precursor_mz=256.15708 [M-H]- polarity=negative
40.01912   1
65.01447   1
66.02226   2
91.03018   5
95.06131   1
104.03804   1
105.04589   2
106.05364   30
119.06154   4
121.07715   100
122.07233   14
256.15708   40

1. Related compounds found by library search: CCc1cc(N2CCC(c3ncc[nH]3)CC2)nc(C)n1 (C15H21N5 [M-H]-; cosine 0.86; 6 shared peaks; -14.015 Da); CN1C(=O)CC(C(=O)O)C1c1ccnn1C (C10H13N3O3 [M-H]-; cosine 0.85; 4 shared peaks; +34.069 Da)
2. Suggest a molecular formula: C14H19N5
3. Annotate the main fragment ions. 122.07233 C6H8N3-; 121.07715 C7H9N2-; 119.06154 C7H7N2-; 106.05364 C6H6N2-; 91.03018 C5H3N2-
4. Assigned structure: c1cnc(C2CCN(c3nc(C)cnc3C)CC2)[nH]1
5. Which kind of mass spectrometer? Orbitrap ID-X, MSn scans merged into one pseudo-MS2
6. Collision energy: NCE 20/30/40/60 merged
